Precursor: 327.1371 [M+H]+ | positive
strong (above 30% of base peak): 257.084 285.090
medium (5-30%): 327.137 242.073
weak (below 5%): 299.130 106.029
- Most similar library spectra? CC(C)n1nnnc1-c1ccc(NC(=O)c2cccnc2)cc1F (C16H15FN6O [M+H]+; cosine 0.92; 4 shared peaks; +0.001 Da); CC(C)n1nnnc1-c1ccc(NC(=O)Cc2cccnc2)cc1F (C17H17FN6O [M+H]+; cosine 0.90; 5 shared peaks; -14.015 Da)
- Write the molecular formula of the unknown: C16H15FN6O
- Assign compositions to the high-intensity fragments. 285.090 C13H10FN6O+
- Can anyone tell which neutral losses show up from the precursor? C3H6 (propene) to 285.090
- Canonical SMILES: CC(C)n1nnnc1-c1ccc(NC(=O)c2ccncc2)cc1F
- Which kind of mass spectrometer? Bruker timsTOF Pro 2
- CE: 20 eV
- Collision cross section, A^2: 181.8
